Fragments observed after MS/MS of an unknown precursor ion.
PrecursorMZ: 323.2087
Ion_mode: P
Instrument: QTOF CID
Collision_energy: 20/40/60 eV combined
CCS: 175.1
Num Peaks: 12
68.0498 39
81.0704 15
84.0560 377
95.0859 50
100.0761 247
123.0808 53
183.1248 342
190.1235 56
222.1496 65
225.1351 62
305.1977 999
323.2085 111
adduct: [M+H]+
formula: C16H26N4O3
groups: amide; alcohol; methoxy; pyrrolidine
smiles: COC1CC(c2nncn2C)N(C(=O)CC2(O)CCCCC2)C1
